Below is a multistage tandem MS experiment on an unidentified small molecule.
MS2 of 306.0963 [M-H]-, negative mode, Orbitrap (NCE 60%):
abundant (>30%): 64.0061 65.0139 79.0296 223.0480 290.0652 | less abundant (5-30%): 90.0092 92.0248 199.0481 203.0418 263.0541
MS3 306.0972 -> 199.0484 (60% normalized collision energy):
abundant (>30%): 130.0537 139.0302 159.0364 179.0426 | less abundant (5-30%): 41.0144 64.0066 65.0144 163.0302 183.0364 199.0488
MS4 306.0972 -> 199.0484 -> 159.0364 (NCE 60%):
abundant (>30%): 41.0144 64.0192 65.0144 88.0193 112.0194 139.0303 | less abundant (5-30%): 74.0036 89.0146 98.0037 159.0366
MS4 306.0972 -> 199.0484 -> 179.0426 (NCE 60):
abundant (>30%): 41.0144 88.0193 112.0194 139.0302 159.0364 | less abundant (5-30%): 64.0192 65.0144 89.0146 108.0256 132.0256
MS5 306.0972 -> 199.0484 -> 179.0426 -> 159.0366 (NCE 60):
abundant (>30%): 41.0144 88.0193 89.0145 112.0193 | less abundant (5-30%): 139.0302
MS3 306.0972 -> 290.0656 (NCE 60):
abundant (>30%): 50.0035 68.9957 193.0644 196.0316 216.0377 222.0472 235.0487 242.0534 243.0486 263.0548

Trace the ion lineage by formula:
C14H11F3N5- -(CH4)-> C13H7F3N5-
1. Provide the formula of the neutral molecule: C14H12F3N5
2. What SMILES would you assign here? Cn1ncc2c(Nc3cccc(CC(F)(F)F)c3)ncnc21
